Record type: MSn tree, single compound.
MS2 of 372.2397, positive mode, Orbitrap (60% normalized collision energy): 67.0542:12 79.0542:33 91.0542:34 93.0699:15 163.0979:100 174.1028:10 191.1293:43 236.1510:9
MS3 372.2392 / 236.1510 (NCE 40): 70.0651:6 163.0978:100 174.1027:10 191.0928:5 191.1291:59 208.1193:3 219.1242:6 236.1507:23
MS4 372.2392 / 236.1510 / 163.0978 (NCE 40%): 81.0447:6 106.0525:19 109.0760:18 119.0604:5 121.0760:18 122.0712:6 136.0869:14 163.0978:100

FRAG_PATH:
C20H30N5O2+, minus C9H12O gives C11H18N5O+, minus C3H7NO gives C8H11N4+
adduct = [M+H]+
formula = C20H29N5O2
smiles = Cc1nc(C(=O)N2CC=CCC23CCOCC3)nc(N2CCC(N)C2)c1C
